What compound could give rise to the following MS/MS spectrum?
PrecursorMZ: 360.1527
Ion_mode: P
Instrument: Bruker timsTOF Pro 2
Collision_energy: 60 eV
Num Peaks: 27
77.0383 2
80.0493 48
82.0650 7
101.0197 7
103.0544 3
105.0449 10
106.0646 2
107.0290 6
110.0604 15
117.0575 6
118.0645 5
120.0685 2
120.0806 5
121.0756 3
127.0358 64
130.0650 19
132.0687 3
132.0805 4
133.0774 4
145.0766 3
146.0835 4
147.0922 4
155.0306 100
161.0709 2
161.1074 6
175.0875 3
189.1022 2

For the [M+H]+ case the neutral comes to 360.1527 - 1.0073 = 359.1454 Da.
Accurate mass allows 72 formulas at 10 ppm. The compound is C19H19F2N3O2 (+2.5 ppm, 11 rings plus double bonds).
Observed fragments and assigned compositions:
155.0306 C8H5F2O+, loss of C11H15N3O
130.0650 C9H8N+, loss of C10H12F2N2O2
127.0358 C7H5F2+, loss of C12H15N3O2
117.0575 C8H7N+, loss of C11H13F2N2O2
110.0604 C6H8NO+, loss of C13H12F2N2O
107.0290 C7H4F+, loss of C12H16FN3O2
105.0449 C6H5N2+, loss of C13H15F2NO2
82.0650 C5H8N+, loss of C14H12F2N2O2
80.0493 C5H6N+, loss of C14H14F2N2O2
Substructures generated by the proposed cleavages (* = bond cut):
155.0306 *C(=O)c1cc(C)c(F)cc1F
127.0358 *c1cc(C)c(F)cc1F
110.0604 *CC1CC(=O)N(C)C1*
80.0493 *c1ccncc1
Annotation: c1cnccc1C1C(CNC(=O)c2cc(C)c(F)cc2F)CC(=O)N1C, C19H19F2N3O2
